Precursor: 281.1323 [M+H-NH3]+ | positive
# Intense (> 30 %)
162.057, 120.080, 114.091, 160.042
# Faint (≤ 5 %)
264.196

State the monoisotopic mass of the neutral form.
297.1511
Which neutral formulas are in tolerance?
C12H17F2N7 (+0.7 ppm), C14H23N3O2S (+1.6 ppm), C11H24FN3O3S (-2.2 ppm), C15H24NO3P (+7.4 ppm), C11H27N3O2S2 (-9.7 ppm); 22 CHNOPSFCl formulas within 10 ppm
Which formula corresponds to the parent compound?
C14H23N3O2S
Which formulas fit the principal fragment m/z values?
162.057 C6H12NO2S+; 160.042 C6H10NO2S+; 120.080 C8H10N+
Candidate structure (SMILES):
NC(CNS(=O)(=O)CC1CCNCC1)c1ccccc1
Instrument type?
Bruker timsTOF Pro 2
Energy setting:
20 eV
CCS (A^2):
163.3
